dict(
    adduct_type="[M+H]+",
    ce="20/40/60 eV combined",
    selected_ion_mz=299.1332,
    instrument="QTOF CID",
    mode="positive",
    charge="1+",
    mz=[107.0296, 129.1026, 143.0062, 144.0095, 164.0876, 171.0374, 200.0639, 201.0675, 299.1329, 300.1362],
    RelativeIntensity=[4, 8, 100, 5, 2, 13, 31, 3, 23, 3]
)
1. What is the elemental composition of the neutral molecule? C15H20ClFN2O
2. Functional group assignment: amide; secondary amine; benzene ring; aryl fluoride; aryl chloride
3. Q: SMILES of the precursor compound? CC(Cc1ccc(F)cc1Cl)NCC(=O)NCC1CC1
